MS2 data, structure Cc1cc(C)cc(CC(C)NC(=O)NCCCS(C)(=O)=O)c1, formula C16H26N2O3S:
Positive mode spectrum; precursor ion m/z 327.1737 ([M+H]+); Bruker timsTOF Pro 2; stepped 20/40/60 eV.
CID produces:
strong (>30%): 119.0866 [C9H11+] 121.0327 [C4H9O2S+] 138.0592 [C4H12NO2S+]
medium (5-30%): 91.0556 [C7H7+] 147.1178 [C11H15+] 164.1439 [C11H18N+]
weak (<5%): 78.9860 [CH3O2S+] 105.0708 [C8H9+] 117.0710 [C9H9+] 190.1228 [C12H16NO+] 327.1747 [C16H27N2O3S+]
CCS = 172.7
